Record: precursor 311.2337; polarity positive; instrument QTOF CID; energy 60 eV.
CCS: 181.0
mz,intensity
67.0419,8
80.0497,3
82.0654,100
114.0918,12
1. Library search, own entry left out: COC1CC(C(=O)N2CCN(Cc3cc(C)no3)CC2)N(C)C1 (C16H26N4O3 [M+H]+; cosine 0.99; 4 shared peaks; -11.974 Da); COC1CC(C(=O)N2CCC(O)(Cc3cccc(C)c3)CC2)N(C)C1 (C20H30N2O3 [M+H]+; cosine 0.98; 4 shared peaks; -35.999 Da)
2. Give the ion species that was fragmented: [M+H]+
3. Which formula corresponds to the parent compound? C17H30N2O3
4. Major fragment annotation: 114.0918 C6H12NO+, 82.0654 C5H8N+, 67.0419 C4H5N+
5. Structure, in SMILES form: COC1CC(C(=O)N2CCC(OC3CCCC3)CC2)N(C)C1
